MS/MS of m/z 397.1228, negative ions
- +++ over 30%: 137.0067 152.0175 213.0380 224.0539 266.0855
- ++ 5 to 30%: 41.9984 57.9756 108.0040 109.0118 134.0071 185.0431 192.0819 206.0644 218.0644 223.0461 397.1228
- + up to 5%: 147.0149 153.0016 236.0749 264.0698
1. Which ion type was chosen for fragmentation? [M-H]-
2. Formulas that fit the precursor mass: C21H22N2O4S (+0.1 ppm), C13H18N8O7 (+0.6 ppm), C10H18F3N10O2P (-0.8 ppm), C14H25ClFN4O4P (+3.7 ppm), C13H21ClF2N6O4 (+5.0 ppm); 87 CHNOPSFCl formulas within 5 ppm
3. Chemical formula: C21H22N2O4S
4. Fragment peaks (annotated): 224.0539 C14H10NS-; 192.0819 C14H10N-; 152.0175 C7H6NOS-; 134.0071 C7H4NS-; 41.9984 CNO-
5. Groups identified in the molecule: amide; alcohol; benzene ring; pyrrolidine
6. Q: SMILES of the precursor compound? O=C(C(c1ccccc1)n1sc2ccccc2c1=O)N1CC(CO)C(CO)C1
7. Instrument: Orbitrap ID-X, MSn scans merged into one pseudo-MS2
8. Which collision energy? NCE 20/40/45/60 merged
